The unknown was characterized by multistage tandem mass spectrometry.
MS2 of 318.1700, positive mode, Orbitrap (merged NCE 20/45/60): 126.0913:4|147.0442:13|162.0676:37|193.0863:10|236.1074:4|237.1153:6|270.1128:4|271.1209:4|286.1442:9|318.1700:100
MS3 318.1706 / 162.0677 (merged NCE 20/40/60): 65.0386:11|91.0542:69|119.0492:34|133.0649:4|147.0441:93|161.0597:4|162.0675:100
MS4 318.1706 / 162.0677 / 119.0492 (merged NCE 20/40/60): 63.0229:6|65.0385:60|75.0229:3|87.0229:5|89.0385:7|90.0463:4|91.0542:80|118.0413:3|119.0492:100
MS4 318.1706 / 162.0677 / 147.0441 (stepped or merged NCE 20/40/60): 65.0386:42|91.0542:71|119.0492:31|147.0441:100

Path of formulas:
C18H24NO4+, minus C8H14NO2 gives C10H10O2+, minus C2H3O gives C8H7O+
C18H24NO4+, minus C8H14NO2 gives C10H10O2+, minus CH3 gives C9H7O2+
1. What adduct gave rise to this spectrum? [M+H]+
2. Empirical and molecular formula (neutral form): C18H23NO4
3. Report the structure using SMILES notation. COc1cc2c(cc1OC)C1C(O)C(OC)C=C3CCN(C2)C31
4. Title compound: Galanthine
